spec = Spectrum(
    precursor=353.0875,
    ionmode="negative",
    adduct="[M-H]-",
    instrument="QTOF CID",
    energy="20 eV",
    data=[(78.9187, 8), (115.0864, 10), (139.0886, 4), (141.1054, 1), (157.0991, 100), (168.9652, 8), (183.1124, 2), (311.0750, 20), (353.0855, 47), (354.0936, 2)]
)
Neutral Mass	354.0943
Precursor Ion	C16H22BrN2O2-
Fragments	311.0750 C14H20BrN2O-, 168.9652 C7H6Br-, 157.0991 C7H13N2O2-, 139.0886 C7H11N2O-, 115.0864 C5H11N2O-, 78.9187 Br-
Neutral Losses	C2H2O (ketene) to 311.0750
Diagnostic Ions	78.9187 = bromide
Formula	C16H23BrN2O2
Rdbe	6
Groups	amide; benzene ring; aryl bromide
Smiles	CC(=O)NC(C(=O)NC(C)Cc1ccc(Br)cc1)C(C)C
